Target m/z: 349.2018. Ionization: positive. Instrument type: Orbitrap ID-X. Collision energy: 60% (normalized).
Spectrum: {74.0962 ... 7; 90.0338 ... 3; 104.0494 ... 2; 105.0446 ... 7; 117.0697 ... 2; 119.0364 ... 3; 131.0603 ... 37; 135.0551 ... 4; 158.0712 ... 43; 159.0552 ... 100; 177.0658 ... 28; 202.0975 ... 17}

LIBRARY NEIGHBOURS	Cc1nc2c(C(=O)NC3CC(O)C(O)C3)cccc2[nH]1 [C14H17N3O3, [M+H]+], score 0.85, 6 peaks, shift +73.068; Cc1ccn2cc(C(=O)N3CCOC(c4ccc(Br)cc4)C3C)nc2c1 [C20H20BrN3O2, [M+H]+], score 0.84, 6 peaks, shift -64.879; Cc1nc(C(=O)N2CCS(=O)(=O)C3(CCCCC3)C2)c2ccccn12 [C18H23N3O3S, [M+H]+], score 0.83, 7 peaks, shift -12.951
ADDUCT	[M+H]+
FORMULA	C21H24N4O
PRECURSOR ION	C21H25N4O+
FRAGMENTS	202.0975 C11H12N3O+; 159.0552 C9H7N2O+; 158.0712 C9H8N3+; 131.0603 C8H7N2+
SMILES	CCc1ccc(C2CNCCN2C(=O)c2nc(C)n3ccccc23)cc1
